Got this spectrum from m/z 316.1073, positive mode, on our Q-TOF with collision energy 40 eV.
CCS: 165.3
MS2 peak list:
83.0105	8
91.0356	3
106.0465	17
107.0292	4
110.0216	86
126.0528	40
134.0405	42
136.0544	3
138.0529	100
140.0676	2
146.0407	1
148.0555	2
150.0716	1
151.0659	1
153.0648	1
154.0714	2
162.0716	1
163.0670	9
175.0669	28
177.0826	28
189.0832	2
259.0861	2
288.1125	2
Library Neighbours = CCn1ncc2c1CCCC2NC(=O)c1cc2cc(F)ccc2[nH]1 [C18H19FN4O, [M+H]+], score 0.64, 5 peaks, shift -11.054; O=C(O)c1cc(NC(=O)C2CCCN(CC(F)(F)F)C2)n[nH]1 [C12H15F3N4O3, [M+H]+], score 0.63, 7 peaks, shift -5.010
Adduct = [M+H]+
Formula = C14H13F4N3O
Precursor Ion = C14H14F4N3O+
Groups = lactam, tertiary amine, nitrile, benzene ring, piperazine, trifluoromethyl, aryl fluoride
Smiles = N#Cc1ccc(F)cc1CN1CCN(CC(F)(F)F)C(=O)C1
